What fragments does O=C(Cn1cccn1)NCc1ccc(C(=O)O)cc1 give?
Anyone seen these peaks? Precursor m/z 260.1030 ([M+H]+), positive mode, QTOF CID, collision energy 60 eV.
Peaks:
<pre>
'77.0390': 66 C6H5+
'79.0541': 10 C6H7+
'81.0452': 5 C4H5N2+
'91.0554': 3 C7H7+
'107.0498': 100 C7H7O+
'135.0447': 5 C8H7O2+
</pre>
Ion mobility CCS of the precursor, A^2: 164.8
